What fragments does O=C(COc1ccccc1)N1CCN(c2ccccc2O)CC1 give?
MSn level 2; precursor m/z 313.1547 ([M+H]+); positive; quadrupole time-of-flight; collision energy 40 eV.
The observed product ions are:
    120.0445 (1.00) C7H6NO+
    148.0760 (0.77) C9H10NO+
    77.0385 (0.58) C6H5+
    107.0491 (0.55) C7H7O+
    136.0761 (0.55) C8H10NO+
    146.0601 (0.29) C9H8NO+
    79.0542 (0.26) C6H7+
    122.0602 (0.24) C7H8NO+
    135.0679 (0.23) C8H9NO+
    176.0959 (0.21) C10H12N2O+
    179.1179 (0.19) C10H15N2O+
    160.0766 (0.13) C10H10NO+
    134.0597 (0.13) C8H8NO+
    83.0728 (0.13) C5H9N+
    177.1019 (0.12) C10H13N2O+
    177.0785 (0.12) C10H11NO2+
    70.0649 (0.11) C4H8N+
    111.0681 (0.09) C6H9NO+
    191.1187 (0.09) C11H15N2O+
Ion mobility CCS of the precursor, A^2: 169.7
